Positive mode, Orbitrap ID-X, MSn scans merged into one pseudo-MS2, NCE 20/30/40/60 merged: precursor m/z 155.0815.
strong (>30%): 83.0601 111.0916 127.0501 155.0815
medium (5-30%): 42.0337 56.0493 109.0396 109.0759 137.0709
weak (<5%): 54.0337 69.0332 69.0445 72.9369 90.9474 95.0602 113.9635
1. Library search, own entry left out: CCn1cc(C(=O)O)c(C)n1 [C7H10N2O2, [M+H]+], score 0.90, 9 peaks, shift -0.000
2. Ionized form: [M+H]+
3. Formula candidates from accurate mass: C7H10N2O2 (0.0 ppm)
4. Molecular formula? C7H10N2O2
5. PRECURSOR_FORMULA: C7H11N2O2+
6. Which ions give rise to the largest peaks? 127.0501 C5H7N2O2+, 111.0916 C6H11N2+, 109.0759 C6H9N2+, 109.0396 C5H5N2O+, 83.0601 C4H7N2+
7. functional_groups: carboxylic acid, pyrazole
8. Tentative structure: CCn1ncc(C(=O)O)c1C
